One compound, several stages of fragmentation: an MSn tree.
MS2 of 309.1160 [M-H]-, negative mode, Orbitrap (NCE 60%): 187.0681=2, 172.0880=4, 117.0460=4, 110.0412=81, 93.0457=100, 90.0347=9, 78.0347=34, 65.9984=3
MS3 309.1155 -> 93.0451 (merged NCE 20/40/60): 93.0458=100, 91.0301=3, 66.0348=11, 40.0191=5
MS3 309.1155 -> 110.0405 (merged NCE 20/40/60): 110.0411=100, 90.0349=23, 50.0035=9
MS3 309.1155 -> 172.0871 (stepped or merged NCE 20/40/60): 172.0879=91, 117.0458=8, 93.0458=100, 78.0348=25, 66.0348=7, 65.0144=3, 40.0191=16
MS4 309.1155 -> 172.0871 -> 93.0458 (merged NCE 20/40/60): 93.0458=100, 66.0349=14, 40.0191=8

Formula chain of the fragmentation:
C17H14FN4O- -(C12H9FN2O)-> C5H5N2-
C17H14FN4O- -(C11H9N3O)-> C6H5FN-
C17H14FN4O- -(C7H4FNO)-> C10H10N3- -(C5H5N)-> C5H5N2-
{"formula": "C17H15FN4O", "smiles": "CCc1c(C(=O)Nc2cccc(F)c2)cnn1-c1ccccn1"}
